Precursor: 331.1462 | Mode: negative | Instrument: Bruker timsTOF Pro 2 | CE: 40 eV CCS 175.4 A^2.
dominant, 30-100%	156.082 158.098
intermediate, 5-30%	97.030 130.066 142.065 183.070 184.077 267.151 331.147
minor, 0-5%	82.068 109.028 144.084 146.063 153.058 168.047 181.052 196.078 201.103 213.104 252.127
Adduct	[M-H]-
Formula	C18H21FN2O3
Name	2-fluoro-2-{1-[3-(1-methyl-1H-indol-3-yl)propanoyl]pyrrolidin-3-yl}acetic acid
Smiles	Cn1cc(CCC(=O)N2CCC(C(F)C(=O)O)C2)c2ccccc21
